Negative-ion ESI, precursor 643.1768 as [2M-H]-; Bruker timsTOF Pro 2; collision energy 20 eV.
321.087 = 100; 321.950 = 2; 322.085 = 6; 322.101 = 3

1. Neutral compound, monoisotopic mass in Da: 322.0929
2. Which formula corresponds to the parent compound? C16H13F3N2O2
